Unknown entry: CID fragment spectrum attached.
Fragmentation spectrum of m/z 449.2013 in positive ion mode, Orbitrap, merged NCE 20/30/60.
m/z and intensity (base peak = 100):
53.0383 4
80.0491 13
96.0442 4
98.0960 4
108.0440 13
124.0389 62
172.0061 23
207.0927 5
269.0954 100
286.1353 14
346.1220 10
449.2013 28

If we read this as [M+H]+, the neutral should be 449.2013 - 1.0073 = 448.1940 Da.
My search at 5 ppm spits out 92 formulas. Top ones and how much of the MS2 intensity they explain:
C14H25FN10O6 -0.5 ppm, 91%
C22H29FN4O3S -0.9 ppm, 100%
C17H30ClFN8OS +1.0 ppm, 95%
C25H28N4O2S +1.6 ppm, 87%
Best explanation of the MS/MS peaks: C22H29FN4O3S (-0.9 ppm, RDBE 10).
Breaking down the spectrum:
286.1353 C16H17FN3O+, loss of C6H13NO2S
269.0954 C12H17N2O3S+, loss of C10H13FN2
207.0927 C11H12FN2O+, loss of C11H18N2O2S
172.0061 C6H6NO3S+, loss of C16H24FN3
108.0440 C6H6NO+, loss of C16H24FN3O2S
98.0960 C6H12N+, loss of C16H18FN3O3S
96.0442 C5H6NO+, loss of C17H24FN3O2S
80.0491 C5H6N+, loss of C17H24FN3O3S
53.0383 C4H5+, loss of C18H25FN4O3S
Substructure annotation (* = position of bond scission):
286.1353 *c1cc(C(=O)N2CCN(c3ccccc3F)CC2)n(C)c1
269.0954 *C(=O)c1cc(S(=O)(=O)N2CCC(C)CC2)cn1C
207.0927 *C(=O)N1CCN(c2ccccc2F)CC1
172.0061 *C(=O)c1cc(S(*)(=O)=O)cn1C
Everything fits 1-(2-FLUOROPHENYL)-4-{1-METHYL-4-[(4-METHYLPIPERIDIN-1-YL)SULFONYL]-1H-PYRROLE-2-CARBONYL}PIPERAZINE, C22H29FN4O3S, SMILES CC1CCN(S(=O)(=O)c2cc(C(=O)N3CCN(c4ccccc4F)CC3)n(C)c2)CC1.
